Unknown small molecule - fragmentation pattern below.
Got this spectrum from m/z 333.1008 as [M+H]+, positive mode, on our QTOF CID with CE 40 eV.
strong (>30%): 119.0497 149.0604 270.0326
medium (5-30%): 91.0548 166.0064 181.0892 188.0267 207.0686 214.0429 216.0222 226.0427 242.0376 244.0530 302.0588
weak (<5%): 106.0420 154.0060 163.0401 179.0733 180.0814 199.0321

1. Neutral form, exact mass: 332.0928
2. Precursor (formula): C17H18ClN2O3+
3. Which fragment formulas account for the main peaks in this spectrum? 270.0326 C15H9ClNO2+; 149.0604 C9H9O2+; 119.0497 C8H7O+
4. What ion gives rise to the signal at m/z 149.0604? C9H9O2+
5. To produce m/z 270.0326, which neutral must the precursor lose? C2H9NO
6. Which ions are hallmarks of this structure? 91.0548 = benzyl/tropylium
7. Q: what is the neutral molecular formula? C17H17ClN2O3
8. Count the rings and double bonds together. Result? 10
9. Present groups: ester; amide; methoxy; aniline nitrogen; benzene ring; aryl chloride
10. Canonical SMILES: c1(CNc2ccc(Cl)cc2C(=O)NC)cccc(C(=O)OC)c1
11. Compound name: methyl 3-({[4-chloro-2-(methylcarbamoyl)phenyl]amino}methyl)benzoate
